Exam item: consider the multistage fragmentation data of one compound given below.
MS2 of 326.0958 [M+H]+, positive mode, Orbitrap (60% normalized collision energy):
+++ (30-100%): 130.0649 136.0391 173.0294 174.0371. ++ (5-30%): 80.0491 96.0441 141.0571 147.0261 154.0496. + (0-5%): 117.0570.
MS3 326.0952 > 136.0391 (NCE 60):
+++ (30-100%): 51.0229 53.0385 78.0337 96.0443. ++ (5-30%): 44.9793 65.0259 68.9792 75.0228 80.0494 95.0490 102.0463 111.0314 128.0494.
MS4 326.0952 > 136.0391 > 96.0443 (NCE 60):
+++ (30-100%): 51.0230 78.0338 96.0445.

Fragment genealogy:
C17H16N3O2S+ -(C10H10N2S)-> C7H6NO2+ -(C2O)-> C5H6NO+
Question: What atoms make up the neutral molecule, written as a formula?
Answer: C17H15N3O2S
Question: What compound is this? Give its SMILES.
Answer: COc1ncccc1C(=O)NCc1cccnc1-c1ccsc1
